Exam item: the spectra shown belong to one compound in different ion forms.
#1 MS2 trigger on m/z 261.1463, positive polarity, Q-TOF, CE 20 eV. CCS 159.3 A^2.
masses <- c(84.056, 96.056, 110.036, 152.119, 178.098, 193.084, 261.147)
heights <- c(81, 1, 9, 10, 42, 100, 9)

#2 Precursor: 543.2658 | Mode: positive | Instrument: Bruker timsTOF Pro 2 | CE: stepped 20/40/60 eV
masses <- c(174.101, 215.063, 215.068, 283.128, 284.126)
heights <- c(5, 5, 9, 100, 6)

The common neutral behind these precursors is 260.1390 from 261.1463 as [M+H]+; 260.1383 from 543.2658 as [2M+Na]+.
{"formula": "C12H16N6O", "fragments": "from the [M+H]+ precursor, 193.084 C7H9N6O+; 178.098 C9H12N3O+; 152.119 C8H14N3+; 110.036 C4H4N3O+; 84.056 C3H6N3+", "smiles": "CC(C1CC1)n1nccc1NC(=O)Nc1cc[nH]n1", "name": "3-[1-(1-cyclopropylethyl)-1H-pyrazol-5-yl]-1-(1H-pyrazol-3-yl)urea"}
